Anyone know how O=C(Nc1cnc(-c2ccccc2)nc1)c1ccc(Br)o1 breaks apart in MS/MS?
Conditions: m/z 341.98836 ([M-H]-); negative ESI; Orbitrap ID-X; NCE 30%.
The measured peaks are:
TALL: [78.91826 [Br-]]
MEDIUM: [65.00268 [C4HO-] / 170.07164 [C10H8N3-] / 262.06104 [C15H8N3O2-] / 341.98730 [C15H9BrN3O2-]]
SHORT: [194.07146]
